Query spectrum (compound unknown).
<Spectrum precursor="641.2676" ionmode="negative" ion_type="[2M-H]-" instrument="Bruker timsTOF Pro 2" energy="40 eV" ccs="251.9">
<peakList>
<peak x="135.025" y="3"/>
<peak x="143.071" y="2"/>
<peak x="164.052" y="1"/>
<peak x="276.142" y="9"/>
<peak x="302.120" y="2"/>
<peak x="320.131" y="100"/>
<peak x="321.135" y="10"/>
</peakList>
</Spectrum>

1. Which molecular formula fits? C17H20FNO4
2. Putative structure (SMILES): O=C(O)C(CNCc1cc2cc(F)ccc2o1)C1CCOCC1
